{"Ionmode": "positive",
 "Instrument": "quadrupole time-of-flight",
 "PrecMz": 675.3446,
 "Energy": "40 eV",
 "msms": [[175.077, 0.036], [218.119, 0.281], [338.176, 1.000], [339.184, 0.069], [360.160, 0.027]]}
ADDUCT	[2M+H]+
FORMULA	C21H23NO3
NAME	4-[3-(oxolan-3-yl)benzoyl]-3-phenylmorpholine
SMILES	O=C(c1cccc(C2CCOC2)c1)N1CCOCC1c1ccccc1
